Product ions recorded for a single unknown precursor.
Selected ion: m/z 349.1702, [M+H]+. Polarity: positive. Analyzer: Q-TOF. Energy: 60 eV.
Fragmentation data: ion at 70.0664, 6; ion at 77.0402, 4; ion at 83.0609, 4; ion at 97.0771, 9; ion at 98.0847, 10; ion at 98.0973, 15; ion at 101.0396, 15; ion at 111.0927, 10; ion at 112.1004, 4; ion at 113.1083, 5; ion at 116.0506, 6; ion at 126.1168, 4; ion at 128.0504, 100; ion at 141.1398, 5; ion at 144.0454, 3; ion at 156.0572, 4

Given [M+H]+, one obtains M = 349.1702 - 1.0073 = 348.1629 Da.
Within 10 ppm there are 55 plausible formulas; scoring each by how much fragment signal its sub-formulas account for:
C15H18F2N8 +1.9 ppm, 92%
C22H21FN2O -2.5 ppm, 93%
C17H24N4O2S +2.7 ppm, 93%
C19H22F2N2O2 -5.8 ppm, 93%
On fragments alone C17H24N4O2S and C22H21FN2O are a draw. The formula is C17H24N4O2S (+2.7 ppm, RDBE 8).
Taking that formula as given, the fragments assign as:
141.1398 C8H17N2+, loss of C9H8N2O2S
128.0504 C9H6N+, loss of C8H19N3O2S
111.0927 C6H11N2+, loss of C11H14N2O2S
98.0973 C6H12N+, loss of C11H13N3O2S
98.0847 C5H10N2+, loss of C12H15N2O2S
97.0771 C5H9N2+, loss of C12H16N2O2S
70.0664 C4H8N+, loss of C13H17N3O2S
Annotated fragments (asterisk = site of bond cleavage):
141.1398 *C(C)CN1CCN(C)CC1
128.0504 *c1cccc2cnccc12
111.0927 *CN1CCN(C)CC1
98.0847 *N1CCN(C)CC1
All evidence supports C17H24N4O2S with the connectivity CC(CN1CCN(C)CC1)NS(=O)(=O)c1cccc2cnccc12.
